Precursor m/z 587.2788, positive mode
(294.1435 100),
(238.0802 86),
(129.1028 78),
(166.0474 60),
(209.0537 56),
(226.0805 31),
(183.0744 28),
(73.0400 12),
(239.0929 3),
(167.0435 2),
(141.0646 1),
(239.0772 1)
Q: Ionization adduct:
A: [2M+H]+
Q: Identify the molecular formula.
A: C12H18F3N3O2
Q: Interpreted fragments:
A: 238.0802 C8H11F3N3O2+, 166.0474 C6H7F3NO+, 129.1028 C6H13N2O+
Q: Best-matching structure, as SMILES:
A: CC(C)=CCNC(=O)NC1CC(=O)N(CC(F)(F)F)C1
Q: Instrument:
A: Bruker timsTOF Pro 2
Q: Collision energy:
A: 40 eV
Q: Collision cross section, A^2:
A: 229.6
